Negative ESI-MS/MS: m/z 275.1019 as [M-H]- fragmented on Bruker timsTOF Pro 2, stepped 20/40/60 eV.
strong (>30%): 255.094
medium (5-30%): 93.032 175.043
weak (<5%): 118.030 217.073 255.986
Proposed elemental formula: C12H15F3N2O2
Formula, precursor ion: C12H14F3N2O2-
Key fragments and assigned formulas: 255.094 C12H13F2N2O2-; 217.073 C10H10F3NO-; 118.030 C7H4NO-
Notes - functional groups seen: amide, aniline nitrogen, benzene ring, trifluoromethyl
Which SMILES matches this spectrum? CCC(Nc1cccc(OCC(F)(F)F)c1)C(N)=O
